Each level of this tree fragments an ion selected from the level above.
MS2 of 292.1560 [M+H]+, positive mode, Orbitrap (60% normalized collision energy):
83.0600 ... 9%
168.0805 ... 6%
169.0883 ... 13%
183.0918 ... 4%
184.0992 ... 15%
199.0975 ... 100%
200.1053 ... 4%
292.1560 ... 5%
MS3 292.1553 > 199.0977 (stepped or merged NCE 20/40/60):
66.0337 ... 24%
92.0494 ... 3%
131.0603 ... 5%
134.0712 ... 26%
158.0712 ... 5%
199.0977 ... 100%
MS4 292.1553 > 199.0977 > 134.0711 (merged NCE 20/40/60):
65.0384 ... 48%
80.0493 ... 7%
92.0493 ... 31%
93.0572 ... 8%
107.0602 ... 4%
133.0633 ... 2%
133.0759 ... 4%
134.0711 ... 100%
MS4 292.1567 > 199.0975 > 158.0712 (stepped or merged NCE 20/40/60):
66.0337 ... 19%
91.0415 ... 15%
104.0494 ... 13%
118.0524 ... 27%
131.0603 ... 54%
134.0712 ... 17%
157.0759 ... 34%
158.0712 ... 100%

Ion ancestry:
C17H18N5+ -(C6H7N)-> C11H11N4+ -(C2H3N)-> C9H8N3+
{"formula": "C17H17N5", "smiles": "Cc1cc(N)nc(Nc2ccc(Nc3ccccc3)cc2)n1"}
